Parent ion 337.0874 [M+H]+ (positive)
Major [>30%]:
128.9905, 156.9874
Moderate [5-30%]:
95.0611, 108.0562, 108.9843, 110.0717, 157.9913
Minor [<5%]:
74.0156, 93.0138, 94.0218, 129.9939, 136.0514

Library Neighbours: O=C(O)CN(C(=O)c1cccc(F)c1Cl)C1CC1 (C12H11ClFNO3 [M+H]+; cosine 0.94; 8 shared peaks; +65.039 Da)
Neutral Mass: 336.0789
Candidate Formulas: C11H7F3N10 (-1.8 ppm), C15H14ClFN4O2 (+3.5 ppm), C13H10F2N6O3 (+5.6 ppm), C14H15F3O6 (-5.8 ppm), C8H19F2N4O4PS (-9.4 ppm); 103 CHNOPSFCl formulas within 10 ppm
Formula: C15H14ClFN4O2
Fragments: 128.9905 C6H3ClF+, 110.0717 C5H8N3+, 108.9843 C6H2Cl+
Groups: amide, lactam, benzene ring, pyrazole, aryl fluoride, aryl chloride
Smiles: Cn1cc(N2CCC(NC(=O)c3c(F)cccc3Cl)C2=O)cn1
Instrument: Bruker timsTOF Pro 2
Collision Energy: 60 eV
